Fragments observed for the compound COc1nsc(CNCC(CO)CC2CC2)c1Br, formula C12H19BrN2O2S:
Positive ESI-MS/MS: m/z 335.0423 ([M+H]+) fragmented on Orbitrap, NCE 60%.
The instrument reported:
55.0542|12[C4H7+] 57.9871|4 58.9949|8 67.0541|14[C5H7+] 69.9870|41
84.0027|30 99.0136|7[C4H5NS+] 111.9851|14[C4H2NOS+] 127.0086|15[C5H5NOS+] 136.9055|4
148.9055|21 175.9166|7[C4H3BrNS+] 176.9244|5[C4H4BrNS+] 190.9036|6[C4H2BrNOS+] 193.9271|5[C4H5BrNOS+]
205.9272|100[C5H5BrNOS+]
